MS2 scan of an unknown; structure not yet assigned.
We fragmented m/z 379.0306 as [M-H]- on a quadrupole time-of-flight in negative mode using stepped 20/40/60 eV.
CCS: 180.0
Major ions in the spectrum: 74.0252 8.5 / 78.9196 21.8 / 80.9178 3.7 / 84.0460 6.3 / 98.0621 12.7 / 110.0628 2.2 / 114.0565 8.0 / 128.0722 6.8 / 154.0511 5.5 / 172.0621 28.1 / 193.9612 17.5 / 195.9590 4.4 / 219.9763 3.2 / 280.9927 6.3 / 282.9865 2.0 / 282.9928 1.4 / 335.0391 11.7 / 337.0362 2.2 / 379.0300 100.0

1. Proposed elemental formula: C16H17BrN2O4
2. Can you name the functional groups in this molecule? carboxylic acid; amide; benzene ring; indole; aryl bromide
3. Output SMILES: O=C(NC(Cc1c[nH]c2ccc(Br)cc12)C(=O)O)C1CCOC1
